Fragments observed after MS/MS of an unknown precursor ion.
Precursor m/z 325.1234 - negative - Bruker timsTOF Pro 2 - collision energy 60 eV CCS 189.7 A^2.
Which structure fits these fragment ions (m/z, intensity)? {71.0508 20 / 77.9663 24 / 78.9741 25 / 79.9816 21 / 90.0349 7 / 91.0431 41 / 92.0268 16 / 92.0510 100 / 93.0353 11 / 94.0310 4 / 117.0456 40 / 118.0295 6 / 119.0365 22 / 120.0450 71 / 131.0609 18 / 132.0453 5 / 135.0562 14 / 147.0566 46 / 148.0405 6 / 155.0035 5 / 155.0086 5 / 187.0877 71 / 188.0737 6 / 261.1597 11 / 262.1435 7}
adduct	[M-H]-
formula	C15H22N2O4S
smiles	CC(C)COC1CCN(C(=O)c2ccc(S(N)(=O)=O)cc2)C1
